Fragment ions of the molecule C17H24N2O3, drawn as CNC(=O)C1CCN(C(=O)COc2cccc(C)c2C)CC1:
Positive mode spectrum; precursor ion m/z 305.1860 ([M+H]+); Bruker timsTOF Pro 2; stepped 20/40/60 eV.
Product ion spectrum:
DOMINANT (above 30% of base peak): 305.1863 [C17H25N2O3+] | INTERMEDIATE (5-30%): 77.0398 [C6H5+] 79.0555 [C6H7+] 82.0663 [C5H8N+] 86.0609 [C4H8NO+] 105.0708 [C8H9+] 112.0767 [C6H10NO+] 126.0923 [C7H12NO+] 135.0813 [C9H11O+] 141.1031 [C7H13N2O+] 143.1186 [C7H15N2O+] 155.1189 [C8H15N2O+] 183.1136 [C9H15N2O2+] 246.1496 [C15H20NO2+] 274.1446 [C16H20NO3+] 287.1761 [C17H23N2O2+]
Ion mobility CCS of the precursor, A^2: 177.2
